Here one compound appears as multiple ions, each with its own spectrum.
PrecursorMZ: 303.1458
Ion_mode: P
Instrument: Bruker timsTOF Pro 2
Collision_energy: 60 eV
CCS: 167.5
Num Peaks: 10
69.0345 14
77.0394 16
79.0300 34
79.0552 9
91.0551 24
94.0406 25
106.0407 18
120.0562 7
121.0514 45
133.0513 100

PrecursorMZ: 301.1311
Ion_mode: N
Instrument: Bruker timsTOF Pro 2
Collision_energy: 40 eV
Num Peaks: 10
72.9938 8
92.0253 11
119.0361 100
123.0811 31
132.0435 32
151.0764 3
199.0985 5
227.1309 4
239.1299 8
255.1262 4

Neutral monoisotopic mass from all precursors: 302.1385 from 303.1458 as [M+H]+, 302.1384 from 301.1311 as [M-H]-.
FORMULA	C15H18N4O3
FRAGMENTS	from the [M-H]- precursor, 239.1299 C14H15N4-; 132.0435 C8H6NO-; 123.0811 C8H11O-; 119.0361 C5H3N4-; 92.0253 C4H2N3-
NAME	(2R,5S)-5-[1-(5-cyanopyrimidin-4-yl)piperidin-4-yl]oxolane-2-carboxylic acid
SMILES	N#Cc1cncnc1N1CCC(C2CCC(C(=O)O)O2)CC1
